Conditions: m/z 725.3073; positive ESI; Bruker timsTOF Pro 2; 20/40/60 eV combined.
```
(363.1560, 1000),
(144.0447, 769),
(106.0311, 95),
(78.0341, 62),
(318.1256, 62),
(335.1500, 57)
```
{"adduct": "[2M+H]+", "neutral_mass": "362.1491", "formula": "C19H18N6O2", "fragments": "363.1560 C19H19N6O2+, 144.0447 C9H6NO+, 78.0341 C5H4N+", "smiles": "O=C(NC1CCN(C(=O)c2ccccn2)C1)c1cccc(-n2ccnn2)c1", "name": "N-[1-(pyridine-2-carbonyl)pyrrolidin-3-yl]-3-(1H-1,2,3-triazol-1-yl)benzamide"}
